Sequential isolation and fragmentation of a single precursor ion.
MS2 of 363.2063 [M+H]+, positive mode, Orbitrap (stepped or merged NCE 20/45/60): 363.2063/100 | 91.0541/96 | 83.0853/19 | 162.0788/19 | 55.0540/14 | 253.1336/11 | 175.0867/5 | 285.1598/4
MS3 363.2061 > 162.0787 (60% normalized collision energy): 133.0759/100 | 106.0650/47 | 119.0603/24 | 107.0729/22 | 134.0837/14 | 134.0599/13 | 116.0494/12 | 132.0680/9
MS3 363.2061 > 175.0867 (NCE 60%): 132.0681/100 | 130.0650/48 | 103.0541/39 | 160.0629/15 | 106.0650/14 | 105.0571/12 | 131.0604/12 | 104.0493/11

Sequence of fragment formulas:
C23H27N2O2+ -(C14H17O)-> C9H10N2O+
C23H27N2O2+ -(C13H16O)-> C10H11N2O+
Formula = C23H26N2O2
Smiles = C(=O)(Nc1ccc2c(c1)CCC(=O)N2Cc1ccccc1)C1CCCCC1
Name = N-(1-benzyl-2-oxo-1,2,3,4-tetrahydroquinolin-6-yl)cyclohexanecarboxamide
